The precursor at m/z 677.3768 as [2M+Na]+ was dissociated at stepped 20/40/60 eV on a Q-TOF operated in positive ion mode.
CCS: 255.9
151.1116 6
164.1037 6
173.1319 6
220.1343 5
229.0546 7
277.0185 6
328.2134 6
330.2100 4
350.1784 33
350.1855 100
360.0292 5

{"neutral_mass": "327.1947", "formula": "C19H25N3O2", "smiles": "COc1ccccc1C1CCN(C(=O)C(C)c2c(C)n[nH]c2C)C1"}
